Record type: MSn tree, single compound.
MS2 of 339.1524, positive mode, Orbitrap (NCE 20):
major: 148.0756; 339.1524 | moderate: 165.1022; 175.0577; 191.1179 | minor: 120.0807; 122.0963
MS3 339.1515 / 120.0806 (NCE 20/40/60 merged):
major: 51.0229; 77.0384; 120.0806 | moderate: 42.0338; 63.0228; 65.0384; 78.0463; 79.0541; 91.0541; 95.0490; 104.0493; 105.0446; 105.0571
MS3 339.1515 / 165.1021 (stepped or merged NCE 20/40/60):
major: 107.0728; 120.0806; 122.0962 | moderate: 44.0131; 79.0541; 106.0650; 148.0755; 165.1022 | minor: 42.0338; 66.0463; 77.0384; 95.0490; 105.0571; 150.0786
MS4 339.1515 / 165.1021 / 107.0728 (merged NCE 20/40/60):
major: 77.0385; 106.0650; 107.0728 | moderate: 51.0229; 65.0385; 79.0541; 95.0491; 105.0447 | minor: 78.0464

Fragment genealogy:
C20H23N2OS+, minus C12H13NOS gives C8H10N+
C20H23N2OS+, minus C11H10S gives C9H13N2O+, minus C2H4NO gives C7H9N+
How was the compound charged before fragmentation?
[M+H]+
Which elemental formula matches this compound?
C20H22N2OS
Resolved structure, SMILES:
CC(Cc1csc2ccccc12)NC(=O)c1cccc(N(C)C)c1
